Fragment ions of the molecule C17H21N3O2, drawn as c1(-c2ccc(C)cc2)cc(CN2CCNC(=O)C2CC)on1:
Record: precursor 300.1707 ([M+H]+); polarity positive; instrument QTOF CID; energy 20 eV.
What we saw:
84.0820;0.025
113.1082;0.048
141.1032;0.046
172.0769;0.043
189.1030;0.063
215.1188;0.091
229.1346;0.262
255.1500;0.028
272.1766;1.000
300.1713;0.034
